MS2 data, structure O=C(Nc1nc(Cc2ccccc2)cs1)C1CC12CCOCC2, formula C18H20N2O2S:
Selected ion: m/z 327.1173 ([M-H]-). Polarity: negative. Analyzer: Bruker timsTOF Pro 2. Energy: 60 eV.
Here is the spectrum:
strong (>30%): 97.9942 [C3H2N2S-] 179.0829
medium (5-30%): 141.0449 146.0191 149.0720 188.0411 [C10H8N2S-]
weak (<5%): 92.0503 [C6H6N-] 116.0509 [C8H6N-] 154.0520 155.0619
Ion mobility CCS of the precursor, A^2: 187.3
